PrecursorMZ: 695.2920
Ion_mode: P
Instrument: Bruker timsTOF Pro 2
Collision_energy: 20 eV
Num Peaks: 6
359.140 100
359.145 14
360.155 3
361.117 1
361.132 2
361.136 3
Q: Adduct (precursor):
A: [2M+Na]+
Q: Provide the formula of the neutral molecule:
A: C17H24N2O3S
